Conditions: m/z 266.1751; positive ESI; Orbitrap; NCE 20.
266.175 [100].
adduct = [M+H]+
candidate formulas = C15H23NO3 (+0.1 ppm), C13H25F2NS (+0.9 ppm), C8H23N7OS (-2.5 ppm), C10H24ClN5O (+3.3 ppm), C12H24FNO4 (-4.2 ppm); 6 CHNOPSFCl formulas within 5 ppm
formula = C15H23NO3
